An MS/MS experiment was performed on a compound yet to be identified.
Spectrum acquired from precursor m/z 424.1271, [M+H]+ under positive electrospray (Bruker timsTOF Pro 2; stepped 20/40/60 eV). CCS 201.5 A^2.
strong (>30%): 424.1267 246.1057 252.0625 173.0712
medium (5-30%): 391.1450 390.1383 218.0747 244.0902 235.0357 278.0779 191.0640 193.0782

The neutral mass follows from [M+H]+ as 424.1271 - 1.0073 = 423.1198 Da.
Formula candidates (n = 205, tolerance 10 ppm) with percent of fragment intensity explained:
C17H24ClF2N3O3S +0.8 ppm, 96%
C13H23ClFN9S2 +1.9 ppm, 96%
C21H21N5OS2 +2.5 ppm, 97%
best_formula=C21H21N5OS2 ppm_error=+2.5 rdbe=14
Which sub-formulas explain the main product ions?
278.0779 C13H16N3S2+, loss of C8H6N2O
252.0625 C11H14N3S2+, loss of C10H8N2O
235.0357 C11H11N2S2+, loss of C10H11N3O
218.0747 C11H12N3S+, loss of C10H10N2OS
173.0712 C10H9N2O+, loss of C11H13N3S2
Rough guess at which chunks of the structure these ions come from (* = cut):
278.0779 *C(C)Sc1nc(N)c2c3c(sc2n1)CC(C)CC3
252.0625 *Sc1nc(N)c2c3c(sc2n1)CC(C)CC3
235.0357 *Sc1nc(*)c2c3c(sc2n1)CC(C)CC3
218.0747 *c1nc(N)c2c3c(sc2n1)CC(C)CC3
What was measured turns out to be CC1CCc2c(sc3nc(SC(C)c4nc5ccccc5c(=O)[nH]4)nc(N)c23)C1, i.e. C21H21N5OS2.
